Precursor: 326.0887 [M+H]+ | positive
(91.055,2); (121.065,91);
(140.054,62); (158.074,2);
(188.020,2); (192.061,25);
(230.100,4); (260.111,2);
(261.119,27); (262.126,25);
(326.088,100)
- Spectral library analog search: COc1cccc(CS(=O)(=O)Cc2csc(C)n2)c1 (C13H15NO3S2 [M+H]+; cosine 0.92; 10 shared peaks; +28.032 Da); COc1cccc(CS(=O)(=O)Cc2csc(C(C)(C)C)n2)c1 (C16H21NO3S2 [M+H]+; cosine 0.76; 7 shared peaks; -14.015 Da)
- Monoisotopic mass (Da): 325.0806
- Which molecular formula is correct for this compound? C15H19NO3S2
- Please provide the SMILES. COc1cccc(CS(=O)(=O)Cc2csc(C(C)C)n2)c1
- Instrument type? Bruker timsTOF Pro 2
- Which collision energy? 20 eV
- Collision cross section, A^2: 167.5
